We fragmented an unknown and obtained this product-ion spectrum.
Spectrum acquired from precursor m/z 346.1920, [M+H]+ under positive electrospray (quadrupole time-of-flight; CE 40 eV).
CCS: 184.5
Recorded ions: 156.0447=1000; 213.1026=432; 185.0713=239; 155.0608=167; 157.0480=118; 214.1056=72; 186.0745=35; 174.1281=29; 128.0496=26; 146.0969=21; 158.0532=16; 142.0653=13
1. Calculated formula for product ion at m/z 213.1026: C13H13N2O+
2. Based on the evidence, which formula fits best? C22H23N3O
3. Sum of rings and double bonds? 13
4. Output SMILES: c1ccc2cccc(C(=O)NCCCN3CCc4ccccc4C3)c2n1
